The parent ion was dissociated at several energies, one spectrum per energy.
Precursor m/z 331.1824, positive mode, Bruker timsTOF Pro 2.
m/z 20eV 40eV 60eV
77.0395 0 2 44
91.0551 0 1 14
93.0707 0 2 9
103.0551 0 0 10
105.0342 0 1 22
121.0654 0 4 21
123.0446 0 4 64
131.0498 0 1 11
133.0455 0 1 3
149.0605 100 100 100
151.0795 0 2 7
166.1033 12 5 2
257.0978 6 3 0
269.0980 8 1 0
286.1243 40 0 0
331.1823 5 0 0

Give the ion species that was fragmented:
[M+H]+
Assigned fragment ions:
286.1243 C17H17FNO2+, 166.1033 C10H13FN+, 149.0605 C9H9O2+, 123.0446 C7H7O2+
State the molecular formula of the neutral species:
C19H23FN2O2
In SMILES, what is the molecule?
CN(C)C(CNCc1ccc2c(c1)OCCO2)c1cccc(F)c1
